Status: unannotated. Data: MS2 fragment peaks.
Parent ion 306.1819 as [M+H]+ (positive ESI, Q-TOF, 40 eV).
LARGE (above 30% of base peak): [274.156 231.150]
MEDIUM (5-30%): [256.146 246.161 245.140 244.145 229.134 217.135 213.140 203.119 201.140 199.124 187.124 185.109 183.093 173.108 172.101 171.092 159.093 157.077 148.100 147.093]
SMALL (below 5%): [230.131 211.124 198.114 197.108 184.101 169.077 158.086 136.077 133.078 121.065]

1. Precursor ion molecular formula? C16H24N3O3+
2. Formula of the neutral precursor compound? C16H23N3O3
3. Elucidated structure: C1(c2nccc(C3CCOCC3)n2)CCN(C(=O)OC)CC1
4. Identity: methyl 4-[4-(oxan-4-yl)pyrimidin-2-yl]piperidine-1-carboxylate
